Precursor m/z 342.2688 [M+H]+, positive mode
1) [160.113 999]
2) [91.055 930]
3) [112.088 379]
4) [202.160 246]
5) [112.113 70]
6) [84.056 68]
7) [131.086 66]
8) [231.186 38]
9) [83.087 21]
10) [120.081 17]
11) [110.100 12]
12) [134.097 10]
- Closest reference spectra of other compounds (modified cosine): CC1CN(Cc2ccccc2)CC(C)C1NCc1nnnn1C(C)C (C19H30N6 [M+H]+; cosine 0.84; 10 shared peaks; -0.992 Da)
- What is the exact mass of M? 341.2579
- MolecularFormula: C20H31N5
- Determine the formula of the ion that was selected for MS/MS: C20H32N5+
- Which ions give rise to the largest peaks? 160.113 C11H14N+; 112.088 C5H10N3+; 91.055 C7H7+
- Which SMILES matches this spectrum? n1nc(C)n(CC)c1CNC1C(C)CN(Cc2ccccc2)CC1C
- Instrument: Bruker timsTOF Pro 2
- Energy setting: 40 eV
- CCS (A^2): 184.1
